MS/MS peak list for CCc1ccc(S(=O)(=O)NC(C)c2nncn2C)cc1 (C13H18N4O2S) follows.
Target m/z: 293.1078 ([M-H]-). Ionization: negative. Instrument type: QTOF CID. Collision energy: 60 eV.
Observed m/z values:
```
63.9631/298 (O2S-)
105.0713/258 (C8H9-)
106.0447/109
169.0320/1000 (C8H9O2S-)
210.0597/24 (C10H12NO2S-)
```
CCS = 169.3
